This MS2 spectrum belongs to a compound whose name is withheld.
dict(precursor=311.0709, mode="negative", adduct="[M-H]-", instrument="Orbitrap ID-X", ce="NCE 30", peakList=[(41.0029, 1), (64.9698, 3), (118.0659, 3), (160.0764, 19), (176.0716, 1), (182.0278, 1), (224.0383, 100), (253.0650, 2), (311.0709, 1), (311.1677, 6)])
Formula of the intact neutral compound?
C13H16N2O5S
Structure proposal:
CC(=O)N1CCc2ccc(S(=O)(=O)N(C)CC(=O)O)cc21
